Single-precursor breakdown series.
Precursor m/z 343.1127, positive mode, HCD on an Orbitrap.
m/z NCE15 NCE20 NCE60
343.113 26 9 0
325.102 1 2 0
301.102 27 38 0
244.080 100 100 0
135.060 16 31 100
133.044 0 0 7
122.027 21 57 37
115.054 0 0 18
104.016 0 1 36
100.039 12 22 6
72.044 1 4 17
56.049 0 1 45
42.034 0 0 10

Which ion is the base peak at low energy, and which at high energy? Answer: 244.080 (C11H15FNO2S+) and 135.060 (C9H8F+), respectively.
{"adduct": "[M+H]+", "fragments": "301.102 C13H18FN2O3S+, 244.080 C11H15FNO2S+, 135.060 C9H8F+, 122.027 C3H8NO2S+, 115.054 C9H7+, 104.016 C3H6NOS+, 100.039 C4H6NO2+, 72.044 C3H6NO+", "formula": "C15H19FN2O4S", "smiles": "CC(=O)NCC(=O)N1CCC(c2ccccc2F)S(=O)(=O)CC1"}
